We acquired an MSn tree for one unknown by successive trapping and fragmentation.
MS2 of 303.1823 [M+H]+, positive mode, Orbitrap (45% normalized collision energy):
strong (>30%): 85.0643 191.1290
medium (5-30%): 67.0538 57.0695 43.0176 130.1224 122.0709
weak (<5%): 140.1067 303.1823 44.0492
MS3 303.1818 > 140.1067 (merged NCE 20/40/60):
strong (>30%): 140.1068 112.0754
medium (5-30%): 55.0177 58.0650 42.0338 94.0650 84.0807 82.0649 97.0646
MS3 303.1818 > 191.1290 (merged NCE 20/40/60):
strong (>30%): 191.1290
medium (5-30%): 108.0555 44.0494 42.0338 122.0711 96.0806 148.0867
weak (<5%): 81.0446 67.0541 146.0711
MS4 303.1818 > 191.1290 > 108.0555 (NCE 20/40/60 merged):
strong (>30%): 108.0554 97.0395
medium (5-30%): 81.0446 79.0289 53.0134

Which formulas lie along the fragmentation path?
C16H23N4O2+ -(C8H9N3O)-> C8H14NO+
C16H23N4O2+ -(C6H8O2)-> C10H15N4+ -(C5H9N)-> C5H6N3+
formula	C16H22N4O2
smiles	O=C(C1CCCCO1)N1CC2CN(c3ncccn3)CC2C1
